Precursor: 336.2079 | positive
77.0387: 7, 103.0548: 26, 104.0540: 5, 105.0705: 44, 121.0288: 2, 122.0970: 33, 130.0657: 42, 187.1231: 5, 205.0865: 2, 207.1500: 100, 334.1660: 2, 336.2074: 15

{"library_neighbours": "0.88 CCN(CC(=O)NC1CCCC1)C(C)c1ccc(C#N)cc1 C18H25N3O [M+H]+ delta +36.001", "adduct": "[M+H]+", "candidate_formulas": "C8H24F3N9O2 (+0.4 ppm), C21H25N3O (+2.6 ppm), C11H23F2N9O (+3.8 ppm); 19 CHNOPSFCl formulas within 10 ppm", "formula": "C21H25N3O", "diagnostic_ions": "77.0387 = phenyl", "smiles": "CCN(CC(=O)NCCc1ccccc1)C(C)c1ccc(C#N)cc1", "name": "2-{[1-(4-cyanophenyl)ethyl](ethyl)amino}-N-(2-phenylethyl)acetamide", "instrument": "Bruker timsTOF Pro 2", "collision_energy": "stepped 20/40/60 eV", "ccs": "185.5"}
